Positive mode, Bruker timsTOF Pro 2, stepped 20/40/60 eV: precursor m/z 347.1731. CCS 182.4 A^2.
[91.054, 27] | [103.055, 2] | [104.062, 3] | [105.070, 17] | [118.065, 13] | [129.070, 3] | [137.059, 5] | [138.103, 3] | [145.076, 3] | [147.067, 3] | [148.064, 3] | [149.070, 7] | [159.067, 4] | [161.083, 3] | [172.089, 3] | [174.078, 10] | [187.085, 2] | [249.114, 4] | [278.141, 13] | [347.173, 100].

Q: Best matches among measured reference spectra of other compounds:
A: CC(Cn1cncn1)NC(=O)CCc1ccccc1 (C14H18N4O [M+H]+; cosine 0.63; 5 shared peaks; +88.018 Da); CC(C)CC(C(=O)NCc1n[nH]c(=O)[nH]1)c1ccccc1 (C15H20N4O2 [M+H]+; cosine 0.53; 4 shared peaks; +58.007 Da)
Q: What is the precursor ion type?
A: [M+H]+
Q: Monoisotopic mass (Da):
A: 346.1654
Q: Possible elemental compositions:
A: C18H18N8 (+1.1 ppm), C11H24F2N4O6 (-1.6 ppm), C14H23FN4O5 (+1.7 ppm), C15H19FN8O (-2.2 ppm), C9H21F3N8O3 (-8.8 ppm); 54 CHNOPSFCl formulas within 10 ppm
Q: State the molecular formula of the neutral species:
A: C18H18N8
Q: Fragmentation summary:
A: 118.065 C8H8N+; 105.070 C8H9+; 91.054 C7H7+
Q: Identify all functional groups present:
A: benzene ring
Q: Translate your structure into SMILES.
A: c1ncn(Cc2ccc(CNc3ccc4nnc(C5CC5)n4n3)cc2)n1
